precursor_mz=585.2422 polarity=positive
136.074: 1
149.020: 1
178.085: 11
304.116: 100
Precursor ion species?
[2M+Na]+
Composition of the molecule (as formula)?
C14H19NO5
What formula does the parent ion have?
C28H38N2NaO10+
What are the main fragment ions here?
304.116 C14H19NNaO5+, 178.085 C8H13NNaO2+
Compound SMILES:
Cc1ccc(C(=O)N(CCC(=O)O)CC2CCCO2)o1
Which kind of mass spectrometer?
Bruker timsTOF Pro 2
Energy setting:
20/40/60 eV combined
Collision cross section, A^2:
233.8
